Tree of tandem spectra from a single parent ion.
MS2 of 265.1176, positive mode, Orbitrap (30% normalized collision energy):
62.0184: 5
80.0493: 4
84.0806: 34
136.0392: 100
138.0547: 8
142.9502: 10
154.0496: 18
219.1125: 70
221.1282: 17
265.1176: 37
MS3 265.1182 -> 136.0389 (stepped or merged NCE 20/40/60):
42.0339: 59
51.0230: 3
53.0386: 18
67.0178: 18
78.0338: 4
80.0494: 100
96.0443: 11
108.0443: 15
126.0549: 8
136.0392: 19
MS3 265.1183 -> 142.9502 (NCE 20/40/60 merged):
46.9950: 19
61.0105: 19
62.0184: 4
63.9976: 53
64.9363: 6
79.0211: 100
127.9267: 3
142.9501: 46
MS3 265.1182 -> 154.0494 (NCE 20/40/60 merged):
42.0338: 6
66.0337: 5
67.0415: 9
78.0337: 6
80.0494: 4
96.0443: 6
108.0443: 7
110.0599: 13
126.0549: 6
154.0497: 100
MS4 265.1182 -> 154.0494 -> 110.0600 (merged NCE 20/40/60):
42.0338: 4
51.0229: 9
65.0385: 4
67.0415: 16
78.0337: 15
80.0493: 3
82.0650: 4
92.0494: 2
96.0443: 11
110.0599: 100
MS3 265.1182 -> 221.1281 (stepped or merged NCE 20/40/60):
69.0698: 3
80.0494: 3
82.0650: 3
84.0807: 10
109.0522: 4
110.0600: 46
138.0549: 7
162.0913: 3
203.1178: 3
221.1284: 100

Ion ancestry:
C13H17N2O4+ -(C6H11NO2)-> C7H6NO2+
C13H17N2O4+ -(C6H9NO)-> C7H8NO3+ -(CO2)-> C6H8NO+
C13H17N2O4+ -(CO2)-> C12H17N2O2+
1. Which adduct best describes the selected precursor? [M+H]+
2. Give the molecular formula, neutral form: C13H16N2O4
3. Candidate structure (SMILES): Cn1ccc(C(=O)N2CCCCC2C(=O)O)cc1=O
